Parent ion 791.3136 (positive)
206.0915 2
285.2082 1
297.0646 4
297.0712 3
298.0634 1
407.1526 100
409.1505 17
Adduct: [2M+Na]+
Formula: C20H24N4O2S
Smiles: Cc1ccc(CC(NS(=O)(=O)c2c(C)nn(C)c2C)c2ccccn2)cc1
Instrument: Bruker timsTOF Pro 2
Collision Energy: stepped 20/40/60 eV
Ccs: 267.9
